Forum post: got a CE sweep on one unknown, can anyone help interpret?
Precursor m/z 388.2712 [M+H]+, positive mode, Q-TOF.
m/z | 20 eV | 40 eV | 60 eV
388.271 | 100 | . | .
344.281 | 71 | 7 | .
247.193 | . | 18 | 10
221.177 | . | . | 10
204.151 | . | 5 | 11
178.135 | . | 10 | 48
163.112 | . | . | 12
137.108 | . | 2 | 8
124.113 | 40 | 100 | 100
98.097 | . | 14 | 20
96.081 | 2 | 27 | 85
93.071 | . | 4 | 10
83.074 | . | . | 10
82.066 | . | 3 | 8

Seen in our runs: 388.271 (C21H34N5O2+) tops the low-energy scan, 124.113 (C8H14N+) tops the high-energy scan.
- Fragment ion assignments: 344.281 C20H34N5+, 247.193 C14H23N4+, 221.177 C12H21N4+, 204.151 C12H18N3+, 178.135 C10H16N3+, 124.113 C8H14N+, 98.097 C6H12N+, 96.081 C6H10N+
- Assigned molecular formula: C21H33N5O2
- Compound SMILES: N1(C2CC3CCC(C2)N3C)CCN(c2cc(C(C)(C)C)nc(C(=O)O)n2)CC1
